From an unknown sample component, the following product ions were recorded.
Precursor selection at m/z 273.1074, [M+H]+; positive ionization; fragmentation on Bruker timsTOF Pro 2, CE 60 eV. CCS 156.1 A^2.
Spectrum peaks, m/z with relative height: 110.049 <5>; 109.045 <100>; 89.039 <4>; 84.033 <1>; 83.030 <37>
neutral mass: 272.0995
precursor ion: C12H18FN2O2S+
fragments: 109.045 C7H6F+; 89.039 C7H5+
diagnostic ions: 109.045 = fluorobenzyl
formula: C12H17FN2O2S
rdbe: 5
groups: tertiary amine; sulfonamide; benzene ring; aryl fluoride
smiles: CN(C)C1CN(S(=O)(=O)Cc2cccc(F)c2)C1
